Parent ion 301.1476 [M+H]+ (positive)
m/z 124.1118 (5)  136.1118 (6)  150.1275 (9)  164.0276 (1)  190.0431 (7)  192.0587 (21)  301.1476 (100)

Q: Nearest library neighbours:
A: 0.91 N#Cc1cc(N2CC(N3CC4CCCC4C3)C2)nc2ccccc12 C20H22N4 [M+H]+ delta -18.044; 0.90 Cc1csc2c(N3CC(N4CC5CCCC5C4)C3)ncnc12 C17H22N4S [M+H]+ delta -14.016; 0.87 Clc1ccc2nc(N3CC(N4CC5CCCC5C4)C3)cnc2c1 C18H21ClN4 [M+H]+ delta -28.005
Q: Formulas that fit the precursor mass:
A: C16H20N4S (-1.8 ppm), C18H21ClN2 (+3.3 ppm), C8H19ClF2N8 (+4.7 ppm); 14 CHNOPSFCl formulas within 5 ppm
Q: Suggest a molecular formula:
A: C16H20N4S
Q: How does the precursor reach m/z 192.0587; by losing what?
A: C7H11N
Q: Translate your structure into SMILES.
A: n1cnc(N2CC(N3CC4CCCC4C3)C2)c2ccsc12
Q: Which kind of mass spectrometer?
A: Orbitrap ID-X
Q: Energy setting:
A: 20% (normalized)
